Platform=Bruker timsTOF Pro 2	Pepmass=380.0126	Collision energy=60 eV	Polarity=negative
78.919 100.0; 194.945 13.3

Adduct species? [M-H]-. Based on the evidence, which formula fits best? C16H16BrNO5. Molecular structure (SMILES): O=C(O)CN(C(=O)c1cc2cc(Br)ccc2o1)C1CCOCC1.
